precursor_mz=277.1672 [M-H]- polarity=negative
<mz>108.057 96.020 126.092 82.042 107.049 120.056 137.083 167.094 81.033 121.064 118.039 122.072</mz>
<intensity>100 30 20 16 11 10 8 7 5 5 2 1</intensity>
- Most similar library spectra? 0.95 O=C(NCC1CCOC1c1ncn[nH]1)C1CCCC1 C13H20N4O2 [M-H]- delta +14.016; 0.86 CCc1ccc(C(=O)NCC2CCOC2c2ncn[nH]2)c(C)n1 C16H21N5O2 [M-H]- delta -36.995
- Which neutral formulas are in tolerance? C14H22N4O2 (+0.7 ppm), C12H27N2O3P (-5.2 ppm), C13H27ClN2O2 (-5.9 ppm); 8 CHNOPSFCl formulas within 10 ppm
- Proposed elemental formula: C14H22N4O2
- Fragmentation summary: 126.092 C7H12NO-; 108.057 C5H6N3-; 96.020 C3H2N3O-
- Canonical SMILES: CC1(C)CC(C(=O)NCC2CCOC2c2ncn[nH]2)C1
- Compound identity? 3,3-dimethyl-N-{[(2S,3S)-2-(1H-1,2,4-triazol-5-yl)oxolan-3-yl]methyl}cyclobutane-1-carboxamide
- Instrument: Bruker timsTOF Pro 2
- Which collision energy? 60 eV
- Collision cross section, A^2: 169.4
